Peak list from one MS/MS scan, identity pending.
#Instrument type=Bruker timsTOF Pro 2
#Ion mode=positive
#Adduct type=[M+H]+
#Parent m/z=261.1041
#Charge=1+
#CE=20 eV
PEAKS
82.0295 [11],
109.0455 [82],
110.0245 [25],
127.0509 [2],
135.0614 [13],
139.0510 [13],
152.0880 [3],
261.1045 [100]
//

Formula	C14H13FN2O2
Smiles	Cc1cc(C(=O)N2CC(c3ccccc3F)C2)on1
